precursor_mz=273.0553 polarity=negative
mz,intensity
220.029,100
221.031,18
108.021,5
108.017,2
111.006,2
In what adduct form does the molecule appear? [M-H]-. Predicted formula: C13H11ClN4O. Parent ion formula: C13H10ClN4O-. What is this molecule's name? 4-chloro-N-[1-(2-cyanoethyl)-1H-pyrazol-3-yl]benzamide. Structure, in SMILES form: c1(Cl)ccc(C(=O)Nc2ccn(CCC#N)n2)cc1. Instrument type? Bruker timsTOF Pro 2. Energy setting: 20 eV. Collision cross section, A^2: 160.1.
